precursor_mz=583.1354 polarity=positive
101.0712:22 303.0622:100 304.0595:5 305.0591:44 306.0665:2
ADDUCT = [2M+Na]+
FORMULA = C12H13ClN4O2
PRECURSOR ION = C24H26Cl2N8NaO4+
SMILES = CN(CC(N)=O)Cc1noc(-c2ccc(Cl)cc2)n1
NAME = 2-({[5-(4-chlorophenyl)-1,2,4-oxadiazol-3-yl]methyl}(methyl)amino)acetamide
INSTRUMENT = Bruker timsTOF Pro 2
COLLISION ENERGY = stepped 20/40/60 eV
CCS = 225.1
